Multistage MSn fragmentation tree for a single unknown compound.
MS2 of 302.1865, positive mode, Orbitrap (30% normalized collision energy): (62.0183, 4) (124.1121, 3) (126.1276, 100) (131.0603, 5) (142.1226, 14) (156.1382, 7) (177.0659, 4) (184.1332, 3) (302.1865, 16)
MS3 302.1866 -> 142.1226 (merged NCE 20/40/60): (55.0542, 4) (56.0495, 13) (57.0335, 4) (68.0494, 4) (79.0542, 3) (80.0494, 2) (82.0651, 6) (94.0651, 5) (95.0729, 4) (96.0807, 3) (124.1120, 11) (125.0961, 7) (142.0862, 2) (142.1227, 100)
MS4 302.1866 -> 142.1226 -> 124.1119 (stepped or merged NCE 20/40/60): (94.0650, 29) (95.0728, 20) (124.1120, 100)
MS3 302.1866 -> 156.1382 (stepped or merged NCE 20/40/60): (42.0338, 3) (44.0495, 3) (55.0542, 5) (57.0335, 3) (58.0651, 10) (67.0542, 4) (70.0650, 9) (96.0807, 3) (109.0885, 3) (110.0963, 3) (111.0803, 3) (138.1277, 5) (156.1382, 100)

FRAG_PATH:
C17H24N3O2+ -(C9H8N2O)-> C8H16NO+ -(H2O)-> C8H14N+
C17H24N3O2+ -(C8H6N2O)-> C9H18NO+
Q: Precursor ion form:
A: [M+H]+
Q: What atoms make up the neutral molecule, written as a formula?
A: C17H23N3O2
Q: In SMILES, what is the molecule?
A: CCC1(CO)CCN(C(=O)Cn2cc3ccccc3n2)CC1
